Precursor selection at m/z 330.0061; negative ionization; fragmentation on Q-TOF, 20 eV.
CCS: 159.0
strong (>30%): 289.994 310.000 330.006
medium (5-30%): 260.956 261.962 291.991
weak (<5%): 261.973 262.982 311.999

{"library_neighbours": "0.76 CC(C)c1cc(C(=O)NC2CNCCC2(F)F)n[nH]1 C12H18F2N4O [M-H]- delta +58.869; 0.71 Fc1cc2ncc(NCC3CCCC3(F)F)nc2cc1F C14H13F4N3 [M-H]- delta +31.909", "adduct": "[M-H]-", "formula": "C12H12BrF2N3O", "neutral_losses": "FH (hydrogen fluoride) to 310.000", "smiles": "CCN(CC(F)F)C(=O)c1cc(Br)cc2[nH]cnc12"}
